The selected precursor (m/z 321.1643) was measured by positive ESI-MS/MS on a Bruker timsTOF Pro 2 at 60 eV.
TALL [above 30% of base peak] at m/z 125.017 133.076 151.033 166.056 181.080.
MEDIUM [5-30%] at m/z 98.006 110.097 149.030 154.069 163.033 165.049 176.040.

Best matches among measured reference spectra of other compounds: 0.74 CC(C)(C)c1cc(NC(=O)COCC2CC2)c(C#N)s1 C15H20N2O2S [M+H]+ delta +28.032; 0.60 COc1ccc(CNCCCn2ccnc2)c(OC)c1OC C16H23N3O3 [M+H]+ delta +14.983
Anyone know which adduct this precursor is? [M+H]+
Candidate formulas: C12H19F3N6O (-0.7 ppm), C10H24N8S2 (+1.5 ppm), C17H24N2O2S (+3.7 ppm), C12H24F4N2OS (+7.7 ppm), C14H25F5S (-8.4 ppm); 34 CHNOPSFCl formulas within 10 ppm
What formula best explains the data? C17H24N2O2S
Rings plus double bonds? 7
Which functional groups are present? amide, nitrile, thiophene
Report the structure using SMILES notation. C(C)(C)(C)c1cc(NC(=O)COC2CCCCC2)c(C#N)s1
